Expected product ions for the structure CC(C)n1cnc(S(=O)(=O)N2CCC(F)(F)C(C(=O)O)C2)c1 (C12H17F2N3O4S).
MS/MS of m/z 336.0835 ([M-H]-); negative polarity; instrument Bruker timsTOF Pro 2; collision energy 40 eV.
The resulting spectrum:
109.0761 <20> "C6H9N2-"
129.9838 <33> "C3H2N2O2S-"
130.9915 <47>
173.0387 <61> "C6H9N2O2S-"
188.0493 <17>
210.0337 <30> "C8H8N3O2S-"
230.0399 <67>
252.0811 <100> "C11H14N3O2S-"
